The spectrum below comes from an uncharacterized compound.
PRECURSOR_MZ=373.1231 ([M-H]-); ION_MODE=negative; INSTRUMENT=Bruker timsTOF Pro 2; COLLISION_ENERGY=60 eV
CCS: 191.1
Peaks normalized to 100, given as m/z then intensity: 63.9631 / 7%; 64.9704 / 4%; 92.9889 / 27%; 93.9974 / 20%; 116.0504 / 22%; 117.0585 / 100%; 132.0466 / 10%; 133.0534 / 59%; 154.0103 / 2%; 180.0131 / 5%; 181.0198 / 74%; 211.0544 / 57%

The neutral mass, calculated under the [M-H]- assumption, is 373.1231 + 1.0073 = 374.1304 Da.
Formula: C19H22N2O4S, +0.9 ppm, RDBE 10 (one of 115 candidates at 10 ppm).
Fragments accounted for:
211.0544 C9H11N2O2S-, loss of C10H10O2
181.0198 C8H7NO2S-, loss of C11H14NO2
117.0585 C8H7N-, loss of C11H14NO4S
116.0504 C8H6N-, loss of C11H15NO4S
93.9974 CH4NO2S-, loss of C18H17NO2
92.9889 CH3NO2S-, loss of C18H18NO2
63.9631 O2S-, loss of C19H21N2O2
Candidate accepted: CNS(=O)(=O)c1ccc2c(c1)CCN2C(=O)CC(O)Cc1ccccc1, C19H22N2O4S.
